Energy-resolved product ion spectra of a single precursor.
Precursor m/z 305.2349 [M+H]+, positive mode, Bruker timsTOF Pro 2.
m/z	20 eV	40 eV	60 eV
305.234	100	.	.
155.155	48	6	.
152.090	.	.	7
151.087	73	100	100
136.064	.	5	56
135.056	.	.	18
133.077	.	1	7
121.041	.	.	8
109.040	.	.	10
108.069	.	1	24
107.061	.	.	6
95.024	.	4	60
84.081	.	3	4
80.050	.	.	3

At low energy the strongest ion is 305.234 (C17H29N4O+), but at high energy 151.087 (C8H11N2O+) outgrows it.
Composition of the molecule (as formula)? C17H28N4O. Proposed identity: 1-(3-tert-butyl-1H-pyrazole-4-carbonyl)-4-cyclopropyl-6-methyl-1,4-diazepane. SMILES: CC1CN(C(=O)c2c[nH]nc2C(C)(C)C)CCN(C2CC2)C1.
